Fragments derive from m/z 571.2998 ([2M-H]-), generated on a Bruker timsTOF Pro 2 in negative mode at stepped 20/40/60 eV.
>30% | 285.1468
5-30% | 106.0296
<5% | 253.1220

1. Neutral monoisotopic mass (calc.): 286.1542
2. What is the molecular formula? C14H18N6O
3. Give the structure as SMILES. CCn1cc(C2OCCC2CNc2[nH]ncc2C#N)cn1
4. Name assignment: 5-({[(2S,3R)-2-(1-ethyl-1H-pyrazol-4-yl)oxolan-3-yl]methyl}amino)-1H-pyrazole-4-carbonitrile
